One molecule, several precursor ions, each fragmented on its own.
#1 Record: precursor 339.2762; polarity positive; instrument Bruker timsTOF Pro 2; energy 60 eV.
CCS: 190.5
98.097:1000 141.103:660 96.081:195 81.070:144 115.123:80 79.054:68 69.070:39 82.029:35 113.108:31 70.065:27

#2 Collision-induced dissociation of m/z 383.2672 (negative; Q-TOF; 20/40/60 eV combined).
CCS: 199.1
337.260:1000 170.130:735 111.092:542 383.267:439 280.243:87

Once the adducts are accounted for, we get 338.2689 from 339.2762 as [M+H]+, 338.2690 from 383.2672 as [M+HCOO]-.
Identify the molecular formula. C18H34N4O2. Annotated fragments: from the [M+H]+ precursor, 141.103 C7H13N2O+; 115.123 C6H15N2+; 98.097 C6H12N+; 96.081 C6H10N+; 81.070 C6H9+. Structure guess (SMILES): CCC1CCCCC1CNC(=O)N1CCCCC1CNC(=O)NC. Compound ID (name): N-[(2-ethylcyclohexyl)methyl]-2-{[(methylcarbamoyl)amino]methyl}piperidine-1-carboxamide.
